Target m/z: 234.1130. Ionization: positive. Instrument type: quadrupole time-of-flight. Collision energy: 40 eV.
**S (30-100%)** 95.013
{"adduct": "[M+H-H2O]+", "candidate_formulas": "C13H17NO4 (+2.1 ppm), C14H13N5 (-3.2 ppm), C14H18FNS (+7.5 ppm); 9 CHNOPSFCl formulas within 10 ppm", "formula": "C13H17NO4", "smiles": "C1(NC(=O)c2ccco2)CCCCC1CC(=O)O"}
